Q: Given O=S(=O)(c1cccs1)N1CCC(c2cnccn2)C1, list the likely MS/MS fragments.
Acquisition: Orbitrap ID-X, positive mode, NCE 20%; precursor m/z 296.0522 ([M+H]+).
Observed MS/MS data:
**Abundant (above 30% of base peak)** 212.049 [C8H10N3O2S+] / 296.052 [C12H14N3O2S2+]
**Less abundant (5-30%)** 148.087 [C8H10N3+]
**Low abundance (below 5%)** 146.957 [C4H3O2S2+] / 149.095 [C8H11N3+] / 232.090
